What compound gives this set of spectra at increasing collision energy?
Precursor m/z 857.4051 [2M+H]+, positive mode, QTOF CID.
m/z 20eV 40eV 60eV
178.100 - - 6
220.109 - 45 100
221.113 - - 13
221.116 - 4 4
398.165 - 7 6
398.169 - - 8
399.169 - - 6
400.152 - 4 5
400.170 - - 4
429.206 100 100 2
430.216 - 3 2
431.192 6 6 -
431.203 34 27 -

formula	C23H29ClN4O2
smiles	CN1C(=O)CCC(C(=O)NCC2(c3cccc(Cl)c3)CCCC2)C1c1cnn(C)c1
